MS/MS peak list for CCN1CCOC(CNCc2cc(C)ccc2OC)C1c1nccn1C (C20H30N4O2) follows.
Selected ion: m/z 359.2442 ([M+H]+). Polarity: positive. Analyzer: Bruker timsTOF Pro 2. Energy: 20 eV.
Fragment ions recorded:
114.0918 65 C6H12NO+
125.0715 8 C6H9N2O+
126.0920 30 C7H12NO+
135.0811 41 C9H11O+
164.1075 100 C10H14NO+
196.1441 7 C10H18N3O+
208.1440 8 C11H18N3O+
217.1341 10 C13H17N2O+
277.1909 14 C16H25N2O2+
359.2445 97 C20H31N4O2+
Ion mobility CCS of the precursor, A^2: 187.3
